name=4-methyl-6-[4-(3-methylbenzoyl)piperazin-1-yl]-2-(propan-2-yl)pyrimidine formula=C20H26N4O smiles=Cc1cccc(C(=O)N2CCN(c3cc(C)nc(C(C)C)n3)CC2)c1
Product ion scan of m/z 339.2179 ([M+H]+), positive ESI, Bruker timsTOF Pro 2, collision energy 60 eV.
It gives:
65.039:25 83.061:23[C4H7N2+] 91.055:999[C7H7+] 109.077:36 117.071:22 119.050:798[C8H7O+] 121.076:26[C7H9N2+] 135.092:32[C8H11N2+] 136.099:37[C8H12N2+] 144.080:25[C10H10N+] 162.103:74[C9H12N3+] 163.110:32 164.119:48[C9H14N3+] 178.134:55[C10H16N3+] 188.108:143[C12H14NO+]
